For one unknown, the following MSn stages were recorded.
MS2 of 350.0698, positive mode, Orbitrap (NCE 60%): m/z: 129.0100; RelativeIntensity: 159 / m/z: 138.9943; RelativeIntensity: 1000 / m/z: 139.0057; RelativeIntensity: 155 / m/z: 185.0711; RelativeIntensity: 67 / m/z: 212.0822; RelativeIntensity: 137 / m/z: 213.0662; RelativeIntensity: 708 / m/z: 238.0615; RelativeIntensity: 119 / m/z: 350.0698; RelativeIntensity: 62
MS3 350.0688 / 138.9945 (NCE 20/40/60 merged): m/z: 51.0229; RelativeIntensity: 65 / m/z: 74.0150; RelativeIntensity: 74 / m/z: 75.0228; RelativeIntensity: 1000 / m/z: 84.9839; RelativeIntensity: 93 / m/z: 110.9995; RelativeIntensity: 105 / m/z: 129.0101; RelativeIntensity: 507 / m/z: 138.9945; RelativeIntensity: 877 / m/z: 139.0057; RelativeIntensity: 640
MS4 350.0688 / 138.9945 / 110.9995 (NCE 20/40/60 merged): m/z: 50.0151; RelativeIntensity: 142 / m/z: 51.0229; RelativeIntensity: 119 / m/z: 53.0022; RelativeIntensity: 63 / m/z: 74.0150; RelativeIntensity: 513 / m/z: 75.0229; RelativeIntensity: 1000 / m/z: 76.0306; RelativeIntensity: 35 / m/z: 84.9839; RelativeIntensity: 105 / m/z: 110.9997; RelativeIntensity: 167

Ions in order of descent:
C19H13ClN3O2+, minus C12H9N3O gives C7H4ClO+, minus CO gives C6H4Cl+
{"adduct": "[M+H]+", "formula": "C19H12ClN3O2", "smiles": "O=C(Nc1cncc(-c2nc3ccccc3o2)c1)c1cccc(Cl)c1"}
